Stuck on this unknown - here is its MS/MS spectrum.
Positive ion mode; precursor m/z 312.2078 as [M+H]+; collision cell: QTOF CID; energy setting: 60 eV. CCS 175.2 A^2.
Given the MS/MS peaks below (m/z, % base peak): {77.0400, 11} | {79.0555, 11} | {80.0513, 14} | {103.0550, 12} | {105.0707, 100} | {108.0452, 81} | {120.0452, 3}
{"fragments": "108.0452 C6H6NO+; 105.0707 C8H9+; 103.0550 C8H7+; 80.0513 C5H6N+; 79.0555 C6H7+", "diagnostic_ions": "77.0400 = phenyl", "formula": "C19H25N3O", "smiles": "Cc1ccc(CN2CCCN(C(=O)c3c[nH]cc3C)CC2)cc1"}
